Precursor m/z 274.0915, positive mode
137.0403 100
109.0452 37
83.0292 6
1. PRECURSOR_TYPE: [M+H]+
2. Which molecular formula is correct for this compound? C12H16FNO3S
3. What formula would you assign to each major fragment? 137.0403 C8H6FO+; 109.0452 C7H6F+
4. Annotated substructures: amide, sulfone, benzene ring, aryl fluoride
5. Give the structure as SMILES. c1cc(F)c(C(=O)NCCS(=O)(=O)CC)cc1C
6. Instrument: Bruker timsTOF Pro 2
7. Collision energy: 40 eV
8. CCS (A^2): 156.6
